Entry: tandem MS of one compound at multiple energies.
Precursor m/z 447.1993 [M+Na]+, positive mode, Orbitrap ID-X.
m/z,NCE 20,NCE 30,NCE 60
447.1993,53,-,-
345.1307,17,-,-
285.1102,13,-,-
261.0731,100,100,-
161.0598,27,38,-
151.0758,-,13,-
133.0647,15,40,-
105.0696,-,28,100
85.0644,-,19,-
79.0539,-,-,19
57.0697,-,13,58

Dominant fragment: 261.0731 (C12H14NaO5+) at low energy, 105.0696 (C8H9+) at high energy.
Write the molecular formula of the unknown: C22H32O8
What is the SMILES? O=C(CC(C)C)OCC1=COC(OC(=O)CC(C)C)C2C1CC(OC(C)=O)C21CO1
State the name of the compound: Didrovaltrate
